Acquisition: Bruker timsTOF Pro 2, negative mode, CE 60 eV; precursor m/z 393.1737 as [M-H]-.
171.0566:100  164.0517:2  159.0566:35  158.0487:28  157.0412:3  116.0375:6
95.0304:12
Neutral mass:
394.1805
Formulas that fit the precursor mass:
C22H23FN4O2 (+1.2 ppm), C15H28FN4O5P (+7.2 ppm), C12H27FN10S2 (-9.1 ppm); 99 CHNOPSFCl formulas within 10 ppm
What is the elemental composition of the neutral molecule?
C22H23FN4O2
How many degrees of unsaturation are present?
13
In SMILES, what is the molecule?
O=C(c1ccc(F)cc1)N1CCCN(CCc2nc3ccccc3c(=O)[nH]2)CC1
